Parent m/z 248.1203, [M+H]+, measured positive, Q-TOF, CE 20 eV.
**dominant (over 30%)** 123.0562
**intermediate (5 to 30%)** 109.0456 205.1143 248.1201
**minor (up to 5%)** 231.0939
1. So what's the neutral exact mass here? 247.1121
2. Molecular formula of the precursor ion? C13H15FN3O+
3. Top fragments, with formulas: 123.0562 C6H7N2O+; 109.0456 C7H6F+
4. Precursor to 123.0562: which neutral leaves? C7H8FN
5. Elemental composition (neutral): C13H14FN3O
6. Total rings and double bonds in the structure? 8
7. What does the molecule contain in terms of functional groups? amide; benzene ring; pyrazole; aryl fluoride
8. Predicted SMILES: Cc1cc(C(=O)NCc2cccc(F)c2)nn1C
